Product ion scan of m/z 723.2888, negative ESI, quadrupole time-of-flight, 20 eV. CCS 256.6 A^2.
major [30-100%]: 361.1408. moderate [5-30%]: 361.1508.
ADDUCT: [2M-H]-
NEUTRAL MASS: 362.1478
FORMULA: C18H22N2O6
